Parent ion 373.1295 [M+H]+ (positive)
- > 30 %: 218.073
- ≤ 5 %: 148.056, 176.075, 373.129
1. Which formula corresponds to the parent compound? C16H16F4N4O2
2. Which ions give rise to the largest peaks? 176.075 C10H9FN2+
3. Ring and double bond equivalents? 9
4. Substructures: alcohol, urea, benzene ring, pyrrolidine, imidazole, trifluoromethyl, aryl fluoride
5. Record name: N-{[3-fluoro-4-(1H-imidazol-1-yl)phenyl]methyl}-3-hydroxy-3-(trifluoromethyl)pyrrolidine-1-carboxamide
6. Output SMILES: O=C(NCc1ccc(-n2ccnc2)c(F)c1)N1CCC(O)(C(F)(F)F)C1
7. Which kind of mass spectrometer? Bruker timsTOF Pro 2
8. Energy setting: 40 eV
